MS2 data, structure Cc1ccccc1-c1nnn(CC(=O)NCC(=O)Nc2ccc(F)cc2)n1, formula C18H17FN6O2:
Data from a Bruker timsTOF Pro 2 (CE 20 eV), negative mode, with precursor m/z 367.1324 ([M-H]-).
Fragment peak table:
MZ: 193.042 367.134 159.068 222.069 165.047 167.063 132.082 339.128 202.098 131.062 256.084 269.110 111.021
abundance: 100 39 25 16 9 9 8 7 4 4 3 3 3
assignment: [C9H6FN2O2-] [C18H16FN6O2-] [C8H7N4-] - [C8H6FN2O-] [C8H8FN2O-] - - - [C8H7N2-] [C12H10N5O2-] - [C4H3N2O2-]
CCS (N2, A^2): 185.2
